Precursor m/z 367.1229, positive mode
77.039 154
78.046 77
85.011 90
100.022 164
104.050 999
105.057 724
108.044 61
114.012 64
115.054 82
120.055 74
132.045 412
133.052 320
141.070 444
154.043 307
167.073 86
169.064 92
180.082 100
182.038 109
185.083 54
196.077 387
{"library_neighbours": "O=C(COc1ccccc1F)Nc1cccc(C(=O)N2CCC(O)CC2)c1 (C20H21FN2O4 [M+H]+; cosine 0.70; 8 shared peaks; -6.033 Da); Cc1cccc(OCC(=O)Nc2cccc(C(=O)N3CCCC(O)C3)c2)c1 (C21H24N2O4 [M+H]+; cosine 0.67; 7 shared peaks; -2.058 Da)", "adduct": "[M+H]+", "neutral_mass": "366.1150", "formula": "C19H18N4O2S", "fragments": "196.077 C13H10NO+, 182.038 C7H8N3OS+, 154.043 C6H8N3S+, 141.070 C11H9+, 132.045 C8H6NO+, 105.057 C7H7N+, 104.050 C7H6N+, 77.039 C6H5+", "diagnostic_ions": "77.039 = phenyl", "smiles": "O=C(CSc1nncn1C1CC1)Nc1ccc(Oc2ccccc2)cc1", "name": "2-[(4-cyclopropyl-4H-1,2,4-triazol-3-yl)sulfanyl]-N-(4-phenoxyphenyl)acetamide", "instrument": "Bruker timsTOF Pro 2", "collision_energy": "60 eV", "ccs": "194.3"}
